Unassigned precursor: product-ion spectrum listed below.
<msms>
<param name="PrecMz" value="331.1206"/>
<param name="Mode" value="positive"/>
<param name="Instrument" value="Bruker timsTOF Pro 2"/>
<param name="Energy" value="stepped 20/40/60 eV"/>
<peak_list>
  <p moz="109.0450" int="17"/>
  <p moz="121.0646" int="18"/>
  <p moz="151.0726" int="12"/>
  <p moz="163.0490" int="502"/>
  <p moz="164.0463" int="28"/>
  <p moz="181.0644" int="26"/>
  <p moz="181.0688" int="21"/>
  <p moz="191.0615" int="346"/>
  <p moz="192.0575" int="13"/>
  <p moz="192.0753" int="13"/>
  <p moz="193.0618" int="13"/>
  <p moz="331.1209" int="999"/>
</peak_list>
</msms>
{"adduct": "[M+Na]+", "formula": "C14H20N4O2S", "smiles": "O=C(NC1CCN(C)C1=O)NC(c1nc(C)cs1)C1CC1", "name": "1-[cyclopropyl(4-methyl-1,3-thiazol-2-yl)methyl]-3-(1-methyl-2-oxopyrrolidin-3-yl)urea"}
